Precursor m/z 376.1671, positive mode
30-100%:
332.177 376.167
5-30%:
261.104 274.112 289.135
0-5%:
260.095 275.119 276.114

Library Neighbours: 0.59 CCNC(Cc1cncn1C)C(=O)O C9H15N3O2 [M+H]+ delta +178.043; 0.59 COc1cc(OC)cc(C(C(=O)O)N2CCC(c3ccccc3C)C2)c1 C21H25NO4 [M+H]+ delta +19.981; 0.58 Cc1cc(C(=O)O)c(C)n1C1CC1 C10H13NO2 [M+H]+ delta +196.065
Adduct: [M+H]+
Formula: C19H22FN3O4
Neutral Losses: CO2 (carbon dioxide) to 332.177
Class: Quinolines and derivatives / Quinoline carboxylic acids
Smiles: COc1c(N2CCNC(C)C2)c(F)cc2c(=O)c(C(=O)O)cn(C3CC3)c12
Name: Gatifloxacin
Instrument: Orbitrap ID-X
Collision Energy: NCE 20
